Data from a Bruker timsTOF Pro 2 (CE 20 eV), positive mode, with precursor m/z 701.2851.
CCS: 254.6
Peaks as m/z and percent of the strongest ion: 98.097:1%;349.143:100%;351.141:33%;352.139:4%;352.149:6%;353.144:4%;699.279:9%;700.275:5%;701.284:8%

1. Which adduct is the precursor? [2M+H]+
2. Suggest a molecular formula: C18H23ClN2O3
3. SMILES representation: O=C(c1cc(N2CCCC2=O)ccc1Cl)N1CCCCC(CO)C1
